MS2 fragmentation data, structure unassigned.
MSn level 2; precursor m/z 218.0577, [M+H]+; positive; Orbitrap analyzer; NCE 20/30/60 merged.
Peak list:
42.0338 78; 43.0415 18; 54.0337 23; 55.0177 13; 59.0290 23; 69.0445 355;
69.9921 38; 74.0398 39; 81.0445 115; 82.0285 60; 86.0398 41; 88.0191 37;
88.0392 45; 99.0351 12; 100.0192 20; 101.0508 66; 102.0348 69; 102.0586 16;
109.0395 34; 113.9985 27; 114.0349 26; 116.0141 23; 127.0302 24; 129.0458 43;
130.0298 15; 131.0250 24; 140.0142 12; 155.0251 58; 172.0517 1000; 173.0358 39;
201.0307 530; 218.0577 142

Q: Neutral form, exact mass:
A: 217.0499
Q: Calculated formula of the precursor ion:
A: C7H9FN3O4+
Q: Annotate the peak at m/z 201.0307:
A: C7H6FN2O4+
Q: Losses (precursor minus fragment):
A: H3N (ammonia) to 201.0307, CH2O2 (formic acid (or H2O + CO)) to 172.0517
Q: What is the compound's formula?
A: C7H8FN3O4
Q: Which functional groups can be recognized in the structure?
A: carboxylic acid; primary amine; pyrimidine; aryl fluoride
Q: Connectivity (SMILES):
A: NC(Cn1cc(F)c(=O)[nH]c1=O)C(=O)O
Q: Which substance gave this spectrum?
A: (S)-(-)-5-fluorowillardiine
